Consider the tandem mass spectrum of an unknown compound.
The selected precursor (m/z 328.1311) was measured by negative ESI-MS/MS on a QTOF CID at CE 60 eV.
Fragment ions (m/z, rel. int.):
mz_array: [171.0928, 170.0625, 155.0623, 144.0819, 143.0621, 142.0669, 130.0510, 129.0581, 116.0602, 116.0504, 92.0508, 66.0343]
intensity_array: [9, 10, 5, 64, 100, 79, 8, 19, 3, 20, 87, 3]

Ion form [M-H]-; neutral M computed as 328.1311 + 1.0073 = 329.1384.
Mass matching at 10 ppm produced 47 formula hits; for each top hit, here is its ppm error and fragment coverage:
C17H19N3O4 +2.5 ppm, 99%
C11H20N7O3P +5.6 ppm, 99%
C10H16FN9O3 +7.2 ppm, 99%
Parsimony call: C17H19N3O4 (+2.5 ppm, RDBE 10) beats C11H20N7O3P, which covers the fragments equally but needs more heteroatom kinds.
So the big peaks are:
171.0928 C11H11N2-, loss of C6H7NO4
155.0623 C10H7N2-, loss of C7H11NO4
143.0621 C9H7N2-, loss of C8H11NO4
142.0669 C10H8N-, loss of C7H10N2O4
130.0510 C5H8NO3-, loss of C12H10N2O
92.0508 C6H6N-, loss of C11H12N2O4
66.0343 C4H4N-, loss of C13H14N2O4
Interpreted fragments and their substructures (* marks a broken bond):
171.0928 *CCc1cnn(-c2ccccc2)c1
155.0623 *Cc1cnn(-c2ccccc2)c1
143.0621 *c1cnn(-c2ccccc2)c1
130.0510 *N1CCOCC1C(=O)O
The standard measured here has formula C17H19N3O4 and structure O=C(O)C1COCCN1C(=O)CCc1cnn(-c2ccccc2)c1.
